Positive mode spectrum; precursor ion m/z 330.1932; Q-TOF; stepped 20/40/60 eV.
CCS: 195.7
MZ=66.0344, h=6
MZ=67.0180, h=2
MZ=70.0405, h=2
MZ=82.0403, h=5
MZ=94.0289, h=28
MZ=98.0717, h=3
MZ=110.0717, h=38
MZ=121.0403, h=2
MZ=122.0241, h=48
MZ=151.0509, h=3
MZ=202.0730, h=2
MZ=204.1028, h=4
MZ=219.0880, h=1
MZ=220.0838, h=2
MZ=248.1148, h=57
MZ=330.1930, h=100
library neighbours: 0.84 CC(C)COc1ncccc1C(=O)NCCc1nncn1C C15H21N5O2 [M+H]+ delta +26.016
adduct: [M+H]+
formula: C17H23N5O2
precursor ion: C17H24N5O2+
groups: amide, pyridine
smiles: c1c(C(=O)NCc2nncn2CC)ccnc1OC1CCCCC1
